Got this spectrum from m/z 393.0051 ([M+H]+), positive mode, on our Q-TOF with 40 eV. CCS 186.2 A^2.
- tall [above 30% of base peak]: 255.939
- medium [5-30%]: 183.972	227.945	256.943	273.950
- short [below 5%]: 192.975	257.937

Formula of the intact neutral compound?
C15H12Cl2F2N2O2S
Detected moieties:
amide; benzene ring; pyrrolidine; thiazole; aryl chloride
What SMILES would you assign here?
O=C(c1csc(-c2ccc(Cl)c(Cl)c2)n1)N1CCC(OC(F)F)C1
